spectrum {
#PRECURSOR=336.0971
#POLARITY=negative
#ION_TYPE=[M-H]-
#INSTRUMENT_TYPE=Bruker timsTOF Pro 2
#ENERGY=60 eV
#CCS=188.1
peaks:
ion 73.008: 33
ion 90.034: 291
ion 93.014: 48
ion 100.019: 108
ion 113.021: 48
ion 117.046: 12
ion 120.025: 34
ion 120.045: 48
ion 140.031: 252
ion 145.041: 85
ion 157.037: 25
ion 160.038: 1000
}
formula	C16H14F3N3O2
smiles	Cc1ncc(C(F)(F)F)cc1C(=O)Nc1cnc2c(c1)COCC2
